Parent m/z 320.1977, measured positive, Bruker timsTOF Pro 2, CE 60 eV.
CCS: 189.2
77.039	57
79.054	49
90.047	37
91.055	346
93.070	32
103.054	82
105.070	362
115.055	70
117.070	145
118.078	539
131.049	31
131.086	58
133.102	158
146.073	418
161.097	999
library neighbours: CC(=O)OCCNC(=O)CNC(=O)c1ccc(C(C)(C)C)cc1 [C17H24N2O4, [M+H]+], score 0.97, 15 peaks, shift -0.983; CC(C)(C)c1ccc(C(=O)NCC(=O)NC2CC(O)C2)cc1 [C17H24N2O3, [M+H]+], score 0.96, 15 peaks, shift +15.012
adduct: [M+H]+
candidate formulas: C17H25N3O3 (+2.6 ppm), C15H27F2N3S (+3.3 ppm), C17H25F4N (-5.9 ppm); 17 CHNOPSFCl formulas within 10 ppm
formula: C17H25N3O3
precursor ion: C17H26N3O3+
fragments: 161.097 C11H13O+, 133.102 C10H13+, 131.086 C10H11+, 118.078 C9H10+, 117.070 C9H9+, 115.055 C9H7+, 79.054 C6H7+, 77.039 C6H5+
diagnostic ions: 77.039 = phenyl
groups: amide; benzene ring
smiles: CC(CC(N)=O)NC(=O)CNC(=O)c1ccc(C(C)(C)C)cc1
name: 3-{2-[(4-tert-butylphenyl)formamido]acetamido}butanamide
